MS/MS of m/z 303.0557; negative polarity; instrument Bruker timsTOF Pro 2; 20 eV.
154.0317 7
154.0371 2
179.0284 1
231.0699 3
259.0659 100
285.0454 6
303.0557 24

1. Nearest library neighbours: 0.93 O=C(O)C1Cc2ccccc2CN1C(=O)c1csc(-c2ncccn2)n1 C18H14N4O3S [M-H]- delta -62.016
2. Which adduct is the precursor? [M-H]-
3. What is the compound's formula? C13H12N4O3S
4. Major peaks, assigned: 285.0454 C13H9N4O2S-; 259.0659 C12H11N4OS-; 231.0699 C11H11N4S-
5. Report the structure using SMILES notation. O=C(O)C1CCCN1C(=O)c1csc(-c2cnccn2)n1
